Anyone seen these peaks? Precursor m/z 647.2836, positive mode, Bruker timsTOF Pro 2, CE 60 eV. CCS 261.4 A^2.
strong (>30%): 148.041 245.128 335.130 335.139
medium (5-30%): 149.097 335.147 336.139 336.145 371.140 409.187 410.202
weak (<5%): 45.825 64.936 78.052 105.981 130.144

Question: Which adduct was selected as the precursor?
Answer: [2M+Na]+
Question: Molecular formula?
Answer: C18H20N2O3
Question: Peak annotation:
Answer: 245.128 C14H17N2O2+, 149.097 C10H13O+, 148.041 C8H6NO2+
Question: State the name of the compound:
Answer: 4-[2-(furan-2-yl)-4-methylpiperidine-1-carbonyl]benzamide
Question: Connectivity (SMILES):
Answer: CC1CCN(C(=O)c2ccc(C(N)=O)cc2)C(c2ccco2)C1
